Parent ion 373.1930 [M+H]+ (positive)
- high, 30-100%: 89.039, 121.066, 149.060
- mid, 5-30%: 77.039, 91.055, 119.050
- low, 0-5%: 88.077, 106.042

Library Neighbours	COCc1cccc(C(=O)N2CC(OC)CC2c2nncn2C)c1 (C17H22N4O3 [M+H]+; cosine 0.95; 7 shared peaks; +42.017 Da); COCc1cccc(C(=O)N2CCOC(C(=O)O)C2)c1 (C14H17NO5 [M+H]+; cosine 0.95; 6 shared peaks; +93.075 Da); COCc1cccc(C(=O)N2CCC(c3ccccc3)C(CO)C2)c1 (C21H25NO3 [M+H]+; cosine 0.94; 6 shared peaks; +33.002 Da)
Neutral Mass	372.1849
Formula	C21H25FN2O3
Precursor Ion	C21H26FN2O3+
Smiles	c1(COC)cccc(C(=O)NCC(c2ccc(F)cc2)N2CCOCC2)c1
Name	N-[2-(4-fluorophenyl)-2-(morpholin-4-yl)ethyl]-3-(methoxymethyl)benzamide
Instrument	Bruker timsTOF Pro 2
Collision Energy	60 eV
Ccs	193.3
